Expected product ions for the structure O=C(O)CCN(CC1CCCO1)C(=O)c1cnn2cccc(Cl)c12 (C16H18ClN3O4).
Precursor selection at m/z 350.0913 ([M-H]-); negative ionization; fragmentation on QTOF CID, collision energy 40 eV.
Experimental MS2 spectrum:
115.030 -- 11 C7H3N2-
151.007 -- 100 C7H4ClN2-
157.029 -- 11
172.097 -- 3 C8H14NO3-
242.095 -- 4
278.070 -- 2 C13H13ClN3O2-
Collision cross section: 183.7
